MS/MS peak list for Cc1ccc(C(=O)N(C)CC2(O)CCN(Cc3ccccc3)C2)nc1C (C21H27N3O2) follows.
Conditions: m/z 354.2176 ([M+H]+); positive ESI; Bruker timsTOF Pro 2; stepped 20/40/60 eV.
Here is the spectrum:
**MAJOR (30-100%)** 91.055,172.113,354.218
**MODERATE (5-30%)** 106.066,160.113,203.155,336.207
**MINOR (0-5%)** 77.039,79.054,134.061,136.076
